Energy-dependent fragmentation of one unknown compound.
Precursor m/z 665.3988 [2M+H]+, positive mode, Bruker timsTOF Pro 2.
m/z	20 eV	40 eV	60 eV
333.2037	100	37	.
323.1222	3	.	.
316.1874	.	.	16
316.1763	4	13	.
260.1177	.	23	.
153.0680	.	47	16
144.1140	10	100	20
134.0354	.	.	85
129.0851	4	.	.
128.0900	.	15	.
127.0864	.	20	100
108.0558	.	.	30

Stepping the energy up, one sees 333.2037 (C16H25N6O2+) lose its lead to 127.0864 (C6H11N2O+).
Question: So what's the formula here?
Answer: C16H24N6O2
Question: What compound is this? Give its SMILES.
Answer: CC(C)(C)n1cc(C#N)cc1NC(=O)NC1CCN(C(N)=O)CC1
Question: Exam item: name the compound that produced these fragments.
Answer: 4-{[(1-tert-butyl-4-cyano-1H-pyrrol-2-yl)carbamoyl]amino}piperidine-1-carboxamide
